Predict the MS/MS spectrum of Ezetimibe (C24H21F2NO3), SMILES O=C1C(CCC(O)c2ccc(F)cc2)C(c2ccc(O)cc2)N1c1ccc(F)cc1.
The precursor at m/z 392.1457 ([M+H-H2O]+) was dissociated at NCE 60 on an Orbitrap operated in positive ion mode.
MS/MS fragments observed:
(55.0175,9), (79.0537,12), (95.0487,4), (103.0537,8), (105.0694,100), (107.0487,41), (109.0444,10), (115.0538,29), (122.0397,3), (131.0488,3), (133.0446,12), (133.0644,86), (135.0600,54), (147.0438,3), (153.0695,3), (161.0595,6), (183.0603,5), (201.0708,16), (214.0661,3), (216.0616,4)
